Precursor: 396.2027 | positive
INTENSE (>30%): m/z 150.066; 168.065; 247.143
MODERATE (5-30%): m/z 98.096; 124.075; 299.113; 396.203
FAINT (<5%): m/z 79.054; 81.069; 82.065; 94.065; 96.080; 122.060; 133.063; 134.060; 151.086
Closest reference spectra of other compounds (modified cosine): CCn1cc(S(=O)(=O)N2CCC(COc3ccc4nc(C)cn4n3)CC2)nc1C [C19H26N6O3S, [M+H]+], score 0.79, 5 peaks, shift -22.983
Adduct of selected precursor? [M+H]+
Monoisotopic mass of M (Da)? 395.1957
Formulas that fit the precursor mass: C21H33NO2S2 (+0.4 ppm), C21H25N5O3 (-0.8 ppm), C10H27F2N7O7 (+3.6 ppm), C21H28ClF2N3 (+3.6 ppm); 32 CHNOPSFCl formulas within 5 ppm
Molecular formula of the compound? C21H25N5O3
Assign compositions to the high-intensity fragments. 247.143 C14H19N2O2+; 150.066 C7H8N3O+; 124.075 C7H10NO+; 122.060 C7H8NO+; 98.096 C6H12N+
Propose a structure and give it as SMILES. n1c(OCC2CCN(C(=O)c3noc4c3CCCC4)CC2)ccc2nc(C)cn12
Instrument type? Orbitrap ID-X
CE: NCE 20/30/60 merged
